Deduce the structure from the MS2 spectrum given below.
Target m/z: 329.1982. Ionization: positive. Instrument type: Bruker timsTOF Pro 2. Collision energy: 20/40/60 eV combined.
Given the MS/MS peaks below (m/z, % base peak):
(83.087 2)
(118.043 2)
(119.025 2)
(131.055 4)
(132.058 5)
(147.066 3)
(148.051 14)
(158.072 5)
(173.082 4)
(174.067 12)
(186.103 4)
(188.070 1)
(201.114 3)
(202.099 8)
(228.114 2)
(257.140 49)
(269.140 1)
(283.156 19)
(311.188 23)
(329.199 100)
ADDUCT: [M+H]+
FORMULA: C18H24N4O2
SMILES: OC1CCN(c2ccc(-c3noc(CC4CCCC4)n3)cn2)CC1
